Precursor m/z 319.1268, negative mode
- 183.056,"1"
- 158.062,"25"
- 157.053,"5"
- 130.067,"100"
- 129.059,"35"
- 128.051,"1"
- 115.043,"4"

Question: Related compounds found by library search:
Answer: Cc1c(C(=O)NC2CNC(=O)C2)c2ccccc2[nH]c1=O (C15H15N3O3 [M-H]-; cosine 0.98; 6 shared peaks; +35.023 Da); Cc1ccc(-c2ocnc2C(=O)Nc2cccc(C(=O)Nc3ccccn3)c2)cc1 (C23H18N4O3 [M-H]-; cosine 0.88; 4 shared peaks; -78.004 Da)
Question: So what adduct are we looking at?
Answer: [M-H]-
Question: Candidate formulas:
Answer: C17H18F2N2O2 (+1.4 ppm), C10H15F3N8O (+6.2 ppm), C19H25ClS (-7.7 ppm); 47 CHNOPSFCl formulas within 10 ppm
Question: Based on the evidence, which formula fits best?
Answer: C17H18F2N2O2
Question: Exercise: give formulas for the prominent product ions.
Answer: 157.053 C10H7NO-, 130.067 C9H8N-, 129.059 C9H7N-, 115.043 C8H5N-
Question: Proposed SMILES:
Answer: Cc1c(C(=O)NCC2C(C)(C)C2(F)F)c2ccccc2[nH]c1=O
Question: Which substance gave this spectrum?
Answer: N-[(2,2-difluoro-3,3-dimethylcyclopropyl)methyl]-3-methyl-2-oxo-1,2-dihydroquinoline-4-carboxamide
Question: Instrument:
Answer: Bruker timsTOF Pro 2
Question: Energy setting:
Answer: 60 eV
Question: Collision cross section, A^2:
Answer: 176.2
